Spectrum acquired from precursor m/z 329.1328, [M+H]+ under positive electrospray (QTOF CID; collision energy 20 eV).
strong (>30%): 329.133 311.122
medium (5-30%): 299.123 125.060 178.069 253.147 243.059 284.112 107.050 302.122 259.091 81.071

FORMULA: C18H20N2O2S
SMILES: C12(CCOC1)CC2C(=O)Nc1nc2c3c(ccc2s1)CCCC3
